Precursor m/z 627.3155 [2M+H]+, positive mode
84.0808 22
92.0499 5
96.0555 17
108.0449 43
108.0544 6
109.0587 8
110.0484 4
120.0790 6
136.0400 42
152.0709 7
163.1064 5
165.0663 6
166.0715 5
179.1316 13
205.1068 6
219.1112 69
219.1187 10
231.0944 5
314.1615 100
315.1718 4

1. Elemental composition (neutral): C16H19N5O2
2. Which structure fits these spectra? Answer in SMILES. O=C(c1cc(C2CC2)no1)N1CCC(Nc2cccnn2)CC1
3. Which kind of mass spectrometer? Bruker timsTOF Pro 2
4. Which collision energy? 60 eV
5. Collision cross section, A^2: 241.1
